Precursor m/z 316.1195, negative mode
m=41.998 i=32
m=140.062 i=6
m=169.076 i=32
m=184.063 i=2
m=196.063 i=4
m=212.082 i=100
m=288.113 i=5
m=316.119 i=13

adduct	[M-H]-
formula	C18H15N5O
fragments	212.082 C12H10N3O-, 169.076 C11H9N2-, 41.998 CNO-
diagnostic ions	41.998 = cyanate
smiles	c1ccc(C=NNC(=O)c2[nH]nc3c2CCc2ccccc2-3)cn1
instrument	Orbitrap ID-X
collision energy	NCE 30
